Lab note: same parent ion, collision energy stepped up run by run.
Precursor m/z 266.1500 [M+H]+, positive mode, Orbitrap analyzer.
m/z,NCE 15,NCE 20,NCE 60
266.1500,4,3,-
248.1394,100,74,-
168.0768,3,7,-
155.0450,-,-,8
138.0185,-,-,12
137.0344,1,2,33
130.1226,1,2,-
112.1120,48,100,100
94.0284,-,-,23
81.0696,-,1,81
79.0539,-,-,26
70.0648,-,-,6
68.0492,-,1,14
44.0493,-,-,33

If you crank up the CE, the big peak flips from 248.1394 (C13H18N3O2+) to 112.1120 (C7H14N+).
1. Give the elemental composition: C13H19N3O3
2. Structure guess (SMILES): CN(CC1(O)CCCC1)C(=O)c1cc(C(N)=O)c[nH]1
